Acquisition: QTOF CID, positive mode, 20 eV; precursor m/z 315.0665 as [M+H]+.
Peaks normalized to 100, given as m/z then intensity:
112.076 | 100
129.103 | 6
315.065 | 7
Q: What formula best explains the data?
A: C14H16Cl2N2O2
Q: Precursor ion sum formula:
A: C14H17Cl2N2O2+
Q: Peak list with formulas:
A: 129.103 C6H13N2O+, 112.076 C6H10NO+
Q: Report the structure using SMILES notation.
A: CCN1CC(NC(=O)Cc2ccc(Cl)c(Cl)c2)CC1=O
